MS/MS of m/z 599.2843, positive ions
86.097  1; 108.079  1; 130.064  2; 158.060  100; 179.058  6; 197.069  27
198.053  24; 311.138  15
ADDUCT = [2M+Na]+
FORMULA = C16H20N2O3
DIAGNOSTIC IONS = 130.064 = indolylmethyl (quinolinium)
SMILES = C(CC)C(C)(NC(=O)c1cn(C)c2ccccc12)C(=O)O
INSTRUMENT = Bruker timsTOF Pro 2
COLLISION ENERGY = 60 eV
CCS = 297.7
